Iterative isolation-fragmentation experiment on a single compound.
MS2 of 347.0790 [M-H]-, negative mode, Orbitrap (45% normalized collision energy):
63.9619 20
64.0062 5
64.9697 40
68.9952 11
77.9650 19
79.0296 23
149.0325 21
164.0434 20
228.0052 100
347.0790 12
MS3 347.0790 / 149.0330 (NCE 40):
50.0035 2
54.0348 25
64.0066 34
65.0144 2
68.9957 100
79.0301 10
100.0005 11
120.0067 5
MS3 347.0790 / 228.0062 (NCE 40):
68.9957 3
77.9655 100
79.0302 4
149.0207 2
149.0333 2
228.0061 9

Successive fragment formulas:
C13H14F3N4O2S-, minus C8H10N2O2S gives C5H4F3N2-
C13H14F3N4O2S-, minus C8H9N gives C5H5F3N3O2S-
{"formula": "C13H15F3N4O2S", "smiles": "Cn1nc(C(F)(F)F)cc1S(=O)(=O)NCCCc1ccccn1"}
